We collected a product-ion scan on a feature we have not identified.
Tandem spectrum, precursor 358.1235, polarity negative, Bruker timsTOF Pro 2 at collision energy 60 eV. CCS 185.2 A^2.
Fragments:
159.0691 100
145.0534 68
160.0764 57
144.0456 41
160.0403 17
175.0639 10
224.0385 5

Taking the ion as [M-H]-, the neutral mass is 358.1235 + 1.0073 = 359.1308 Da.
A 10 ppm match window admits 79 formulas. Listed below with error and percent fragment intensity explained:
C11H21N9OS2 -0.8 ppm, 100%
C18H21N3O3S +1.2 ppm, 100%
C18H19ClFN5 -1.5 ppm, 100%
C15H19F2N3O5 +4.2 ppm, 100%
Coverage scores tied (C18H21N3O3S, C11H21N9OS2); formula set to C18H21N3O3S (+1.2 ppm, RDBE 10).
My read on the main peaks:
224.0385 C10H10NO3S-, loss of C8H10N2
160.0764 C10H10NO-, loss of C8H10N2O2S
159.0691 C10H9NO-, loss of C8H11N2O2S
145.0534 C9H7NO-, loss of C9H13N2O2S
144.0456 C9H6NO-, loss of C9H14N2O2S
Substructure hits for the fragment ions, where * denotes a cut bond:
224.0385 *S(=O)(=O)c1ccc2c(c1)C(C)(C)C(=O)N2
160.0764 *c1ccc2c(c1)C(C)(C)C(=O)N2
159.0691 *c1ccc2c(c1)C(C)(C)C(=O)N2
The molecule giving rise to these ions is CN(C)c1ccccc1NS(=O)(=O)c1ccc2c(c1)C(C)(C)C(=O)N2 (C18H21N3O3S).
